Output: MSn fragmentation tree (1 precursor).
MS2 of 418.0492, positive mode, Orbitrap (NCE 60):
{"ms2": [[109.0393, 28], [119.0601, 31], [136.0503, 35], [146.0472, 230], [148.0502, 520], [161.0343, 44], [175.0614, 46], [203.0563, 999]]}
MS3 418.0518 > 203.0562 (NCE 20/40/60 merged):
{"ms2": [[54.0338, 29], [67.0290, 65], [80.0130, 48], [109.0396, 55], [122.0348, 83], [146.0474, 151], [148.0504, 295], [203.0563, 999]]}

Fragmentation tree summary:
C17H17BrN5O3+ -(C8H10BrNO)-> C9H7N4O2+
Question: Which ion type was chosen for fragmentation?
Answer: [M+H]+
Question: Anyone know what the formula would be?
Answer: C17H16BrN5O3
Question: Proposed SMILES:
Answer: c1ccc(C(O)CNC(=O)c2cnn(-c3ccc(=O)[nH]n3)c2C)cc1Br
